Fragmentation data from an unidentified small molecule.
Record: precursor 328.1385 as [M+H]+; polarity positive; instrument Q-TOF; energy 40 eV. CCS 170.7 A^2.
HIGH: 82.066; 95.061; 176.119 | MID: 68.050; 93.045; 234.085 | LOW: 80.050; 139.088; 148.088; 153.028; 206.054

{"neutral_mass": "327.1307", "precursor_ion": "C14H17F3N5O+", "fragments": "176.119 C10H14N3+; 95.061 C5H7N2+; 82.066 C5H8N+", "formula": "C14H16F3N5O", "rdbe": "8", "groups": "tertiary amine, piperidine, pyrimidine, trifluoromethyl", "smiles": "n1nc(CC(F)(F)F)oc1C1CCCCN1Cc1cncnc1"}
